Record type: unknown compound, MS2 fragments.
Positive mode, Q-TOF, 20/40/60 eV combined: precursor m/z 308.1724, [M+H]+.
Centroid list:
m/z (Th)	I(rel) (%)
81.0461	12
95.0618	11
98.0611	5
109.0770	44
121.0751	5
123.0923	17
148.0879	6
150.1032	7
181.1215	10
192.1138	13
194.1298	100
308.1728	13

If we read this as [M+H]+, the neutral should be 308.1724 - 1.0073 = 307.1651 Da.
10 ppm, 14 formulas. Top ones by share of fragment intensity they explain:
C14H21N5O3 +2.2 ppm, 100%
C12H18FN9 -5.8 ppm, 95%
C9H19F2N9O -9.6 ppm, 95%
m/z 98.0611 is explained by C14H21N5O3 as C5H8NO+; no subformula of C12H18FN9 matches it.
C14H21N5O3 accounts for the largest share of fragment intensity and is selected (+2.2 ppm, RDBE 7).
Fragments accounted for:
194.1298 C10H16N3O+, loss of C4H6N2O2
192.1138 C10H14N3O+, loss of C4H8N2O2
123.0923 C7H11N2+, loss of C7H11N3O3
109.0770 C6H9N2+, loss of C8H13N3O3
81.0461 C4H5N2+, loss of C10H17N3O3
Which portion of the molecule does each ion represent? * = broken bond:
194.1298 *CN1CCOC(c2cnn(CC)c2)C1
192.1138 *CN1CCOC(c2cnn(CC)c2)C1
123.0923 *CC(*)c1cnn(CC)c1
109.0770 *C(*)c1cnn(CC)c1
Our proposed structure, CCn1cc(C2CN(Cc3nc(COC)no3)CCO2)cn1, matches the formula C14H21N5O3.
